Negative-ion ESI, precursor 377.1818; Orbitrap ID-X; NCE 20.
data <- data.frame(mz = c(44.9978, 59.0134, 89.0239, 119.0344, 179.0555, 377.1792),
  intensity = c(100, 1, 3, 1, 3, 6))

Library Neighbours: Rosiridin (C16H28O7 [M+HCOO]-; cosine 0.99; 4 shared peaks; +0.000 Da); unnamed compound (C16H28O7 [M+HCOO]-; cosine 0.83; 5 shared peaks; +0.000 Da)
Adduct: [M+HCOO]-
Formula: C16H28O7
Smiles: CC(C)C1(OC2OC(CO)C(O)C(O)C2O)CC=C(CO)CC1
Name: (2R,3S,4S,5R,6S)-2-(hydroxymethyl)-6-[4-(hydroxymethyl)-1-propan-2-ylcyclohex-3-en-1-yl]oxyoxane-3,4,5-triol
